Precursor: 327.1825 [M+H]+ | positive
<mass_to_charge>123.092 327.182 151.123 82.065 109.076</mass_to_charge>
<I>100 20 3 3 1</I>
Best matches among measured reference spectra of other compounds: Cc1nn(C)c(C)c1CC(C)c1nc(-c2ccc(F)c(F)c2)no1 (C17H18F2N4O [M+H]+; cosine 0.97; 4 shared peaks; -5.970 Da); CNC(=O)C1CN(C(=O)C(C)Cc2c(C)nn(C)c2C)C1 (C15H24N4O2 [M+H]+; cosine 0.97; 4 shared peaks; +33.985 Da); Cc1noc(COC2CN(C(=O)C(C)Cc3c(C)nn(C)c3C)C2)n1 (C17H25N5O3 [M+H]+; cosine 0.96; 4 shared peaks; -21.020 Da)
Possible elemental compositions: C18H22N4O2 (+2.9 ppm), C13H22F4N4O (+6.9 ppm), C23H22N2 (-9.4 ppm); 32 CHNOPSFCl formulas within 10 ppm
Molecular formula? C18H22N4O2
Putative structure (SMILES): c1(OC)ccc(-c2noc(C(C)Cc3c(C)nn(C)c3C)n2)cc1
MS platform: Bruker timsTOF Pro 2
Which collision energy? stepped 20/40/60 eV
Collision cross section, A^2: 181.2
